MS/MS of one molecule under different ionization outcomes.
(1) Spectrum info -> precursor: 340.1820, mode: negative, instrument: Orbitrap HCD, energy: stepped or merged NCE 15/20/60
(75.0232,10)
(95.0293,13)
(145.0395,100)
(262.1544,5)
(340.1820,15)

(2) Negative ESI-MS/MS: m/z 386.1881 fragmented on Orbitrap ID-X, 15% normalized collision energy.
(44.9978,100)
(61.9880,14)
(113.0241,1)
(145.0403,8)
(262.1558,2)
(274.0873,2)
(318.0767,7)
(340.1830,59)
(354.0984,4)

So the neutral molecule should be 341.1893 from 340.1820 as [M-H]-; 341.1899 from 386.1881 as [M+HCOO]-.
formula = C20H24FN3O
fragments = from the [M+HCOO]- precursor, 340.1830 C20H23FN3O-, 145.0403 C8H5N2O-
smiles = CCN(CC)CCN1C(=O)c2ccccc2NC1c1cccc(F)c1
